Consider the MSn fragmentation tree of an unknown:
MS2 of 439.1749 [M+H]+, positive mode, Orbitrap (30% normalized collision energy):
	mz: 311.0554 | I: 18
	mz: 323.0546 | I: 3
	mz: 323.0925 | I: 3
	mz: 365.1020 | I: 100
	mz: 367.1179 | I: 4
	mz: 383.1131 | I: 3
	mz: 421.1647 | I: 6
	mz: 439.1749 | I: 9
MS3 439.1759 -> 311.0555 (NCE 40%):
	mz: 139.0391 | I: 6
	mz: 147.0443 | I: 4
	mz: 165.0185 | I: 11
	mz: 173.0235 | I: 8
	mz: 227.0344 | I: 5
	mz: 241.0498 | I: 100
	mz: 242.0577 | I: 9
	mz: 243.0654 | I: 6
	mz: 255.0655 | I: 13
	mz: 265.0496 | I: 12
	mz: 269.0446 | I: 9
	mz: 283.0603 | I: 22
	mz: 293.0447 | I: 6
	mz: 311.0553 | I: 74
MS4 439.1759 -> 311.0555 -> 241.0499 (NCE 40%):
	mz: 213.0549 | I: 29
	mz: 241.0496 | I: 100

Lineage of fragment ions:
C25H27O7+ -(C8H16O)-> C17H11O6+ -(C3H2O2)-> C14H9O4+
Anyone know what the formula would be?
C25H26O7
Give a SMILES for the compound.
C=C(C)C(O)Cc1c(O)cc(O)c2c(=O)c(CC=C(C)C)c(-c3ccc(O)cc3O)oc12
